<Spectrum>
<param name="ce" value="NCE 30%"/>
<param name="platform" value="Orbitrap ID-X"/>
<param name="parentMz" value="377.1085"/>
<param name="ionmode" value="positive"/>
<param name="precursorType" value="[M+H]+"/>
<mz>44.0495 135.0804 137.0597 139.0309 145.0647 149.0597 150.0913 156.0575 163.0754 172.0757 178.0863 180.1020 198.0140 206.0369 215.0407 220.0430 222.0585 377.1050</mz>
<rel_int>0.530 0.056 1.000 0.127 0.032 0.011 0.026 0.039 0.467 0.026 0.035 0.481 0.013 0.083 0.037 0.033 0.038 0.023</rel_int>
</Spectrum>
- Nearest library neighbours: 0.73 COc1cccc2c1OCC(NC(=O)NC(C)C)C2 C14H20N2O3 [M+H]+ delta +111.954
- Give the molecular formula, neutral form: C19H21ClN2O2S
- To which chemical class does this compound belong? Organoheterocyclic compounds > Benzazepines
- Structure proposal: c1c(O)c(O)cc2c1CN(C(=S)NCCc1ccc(Cl)cc1)CCC2
- Name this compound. TO0A0464
